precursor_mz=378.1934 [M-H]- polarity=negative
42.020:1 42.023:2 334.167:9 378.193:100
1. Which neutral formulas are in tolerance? C21H25N5O2 (-0.4 ppm), C13H29N7O4S (+1.3 ppm), C14H30FN7S2 (+4.9 ppm); 22 CHNOPSFCl formulas within 5 ppm
2. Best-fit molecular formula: C21H25N5O2
3. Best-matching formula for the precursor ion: C21H24N5O2-
4. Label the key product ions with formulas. 334.167 C19H20N5O-
5. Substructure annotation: amide; pyridine; piperidine; pyrazole
6. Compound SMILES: CC1Cc2c(C(=O)N3CCC(c4c[nH]c5ncccc45)CC3)n[nH]c2C(C)O1
7. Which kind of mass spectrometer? Orbitrap ID-X
8. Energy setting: 20% (normalized)
